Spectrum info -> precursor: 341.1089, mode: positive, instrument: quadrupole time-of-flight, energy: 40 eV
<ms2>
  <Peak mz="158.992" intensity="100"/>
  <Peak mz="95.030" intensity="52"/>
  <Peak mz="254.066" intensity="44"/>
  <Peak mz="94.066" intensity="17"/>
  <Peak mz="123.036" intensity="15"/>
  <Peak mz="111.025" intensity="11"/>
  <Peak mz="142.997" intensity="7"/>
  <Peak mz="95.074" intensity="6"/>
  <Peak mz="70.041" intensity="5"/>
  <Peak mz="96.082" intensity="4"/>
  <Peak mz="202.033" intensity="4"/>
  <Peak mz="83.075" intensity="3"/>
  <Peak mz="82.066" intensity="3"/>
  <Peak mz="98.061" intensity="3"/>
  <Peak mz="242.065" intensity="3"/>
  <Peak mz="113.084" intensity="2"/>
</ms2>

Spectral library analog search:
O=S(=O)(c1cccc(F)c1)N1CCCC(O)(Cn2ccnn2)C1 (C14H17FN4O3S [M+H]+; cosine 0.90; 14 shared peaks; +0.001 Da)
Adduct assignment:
[M+H]+
What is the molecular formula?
C14H17FN4O3S
What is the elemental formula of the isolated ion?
C14H18FN4O3S+
Peak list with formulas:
254.066 C12H13FNO2S+; 158.992 C6H4FO2S+; 95.030 C6H4F+
Predicted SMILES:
O=S(=O)(c1ccccc1F)N1CCCC(O)(Cn2ccnn2)C1
